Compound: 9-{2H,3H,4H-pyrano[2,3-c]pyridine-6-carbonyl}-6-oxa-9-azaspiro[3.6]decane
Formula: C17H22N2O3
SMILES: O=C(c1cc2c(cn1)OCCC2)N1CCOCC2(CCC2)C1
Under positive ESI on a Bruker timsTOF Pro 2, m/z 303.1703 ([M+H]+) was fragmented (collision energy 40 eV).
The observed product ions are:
79.056 29 C6H7+
134.061 999 C8H8NO+
152.072 46 C8H10NO2+
161.072 129 C9H9N2O+
162.056 204 C9H8NO2+
205.098 75 C11H13N2O2+
